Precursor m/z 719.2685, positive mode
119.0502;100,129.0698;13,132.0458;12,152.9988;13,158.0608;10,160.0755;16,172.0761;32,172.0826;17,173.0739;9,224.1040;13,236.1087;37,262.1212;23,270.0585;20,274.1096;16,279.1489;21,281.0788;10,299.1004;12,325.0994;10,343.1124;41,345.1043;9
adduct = [2M+H]+
formula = C18H21N3O3S
fragments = 270.0585 C15H12NO2S+, 132.0458 C8H6NO+, 119.0502 C8H7O+
rdbe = 10
groups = amide, primary amine, sulfonamide, benzene ring
smiles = Cc1ccc(NC(=O)c2cccc(CN)c2)cc1S(=O)(=O)NC1CC1
instrument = Bruker timsTOF Pro 2
collision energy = 60 eV
ccs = 254.3
